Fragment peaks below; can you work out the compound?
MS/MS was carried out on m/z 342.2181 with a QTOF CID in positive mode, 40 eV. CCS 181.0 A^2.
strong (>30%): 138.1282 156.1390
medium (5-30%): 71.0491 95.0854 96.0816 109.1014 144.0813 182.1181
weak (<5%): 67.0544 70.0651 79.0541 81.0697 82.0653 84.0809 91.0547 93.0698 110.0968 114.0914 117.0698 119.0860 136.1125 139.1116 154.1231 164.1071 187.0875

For [M+H]+ the neutral molecule weighs 342.2181 - 1.0073 = 341.2108.
29 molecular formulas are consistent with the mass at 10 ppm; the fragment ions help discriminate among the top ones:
C20H27N3O2 +1.5 ppm, 88%
C17H28FN3O3 -1.9 ppm, 82%
C18H32NO3P -3.4 ppm, 80%
C13H24FN9O +6.0 ppm, 88%
Fragment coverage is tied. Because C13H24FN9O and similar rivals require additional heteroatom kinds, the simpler C20H27N3O2 is chosen (+1.5 ppm; RDBE 9).
Key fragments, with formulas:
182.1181 C10H16NO2+, loss of C10H12N2
156.1390 C9H18NO+, loss of C11H10N2O
144.0813 C10H10N+, loss of C10H18N2O2
138.1282 C9H16N+, loss of C11H12N2O2
114.0914 C6H12NO+, loss of C14H16N2O
109.1014 C8H13+, loss of C12H15N3O2
96.0816 C6H10N+, loss of C14H18N2O2
95.0854 C7H11+, loss of C13H17N3O2
71.0491 C4H7O+, loss of C16H21N3O
Our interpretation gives N-[2-(1H-indol-4-yl)ethyl]-4-(oxolan-2-yl)piperidine-1-carboxamide (C20H27N3O2): O=C(NCCc1cccc2[nH]ccc12)N1CCC(C2CCCO2)CC1
Without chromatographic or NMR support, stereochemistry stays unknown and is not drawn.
